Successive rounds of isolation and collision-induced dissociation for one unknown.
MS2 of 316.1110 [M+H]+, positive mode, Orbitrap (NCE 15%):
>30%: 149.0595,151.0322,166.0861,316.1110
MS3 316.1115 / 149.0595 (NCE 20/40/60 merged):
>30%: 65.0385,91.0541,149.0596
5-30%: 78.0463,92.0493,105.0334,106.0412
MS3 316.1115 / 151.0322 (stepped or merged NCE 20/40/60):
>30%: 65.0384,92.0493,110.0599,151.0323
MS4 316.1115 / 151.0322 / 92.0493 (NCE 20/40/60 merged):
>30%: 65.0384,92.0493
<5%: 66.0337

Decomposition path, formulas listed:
C16H18N3O2S+, minus C7H9N3S gives C9H9O2+
C16H18N3O2S+, minus C9H11NO2 gives C7H7N2S+, minus CHNS gives C6H6N+
Q: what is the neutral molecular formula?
C16H17N3O2S
Q: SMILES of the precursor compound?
COc1c(C)cccc1C(=O)NC(=S)Nc1cccc(C)n1
